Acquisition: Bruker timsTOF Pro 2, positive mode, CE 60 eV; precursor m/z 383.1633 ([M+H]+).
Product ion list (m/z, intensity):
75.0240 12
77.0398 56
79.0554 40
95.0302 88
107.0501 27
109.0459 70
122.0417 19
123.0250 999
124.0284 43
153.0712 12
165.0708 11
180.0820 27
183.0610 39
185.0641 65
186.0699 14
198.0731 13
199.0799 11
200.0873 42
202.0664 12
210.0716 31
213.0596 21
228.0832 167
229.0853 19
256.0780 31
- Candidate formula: C19H19FN6O2
- Structural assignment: Cc1ccc(C(=O)NC(C)c2nnnn2C)cc1NC(=O)c1ccccc1F
